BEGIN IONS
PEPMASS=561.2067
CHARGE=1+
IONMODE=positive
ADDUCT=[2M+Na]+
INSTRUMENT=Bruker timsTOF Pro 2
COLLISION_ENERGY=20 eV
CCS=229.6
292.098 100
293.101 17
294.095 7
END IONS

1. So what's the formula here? C13H19NO3S
2. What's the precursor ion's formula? C26H38N2NaO6S2+
3. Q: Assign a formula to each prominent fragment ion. 292.098 C13H19NNaO3S+
4. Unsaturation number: 5
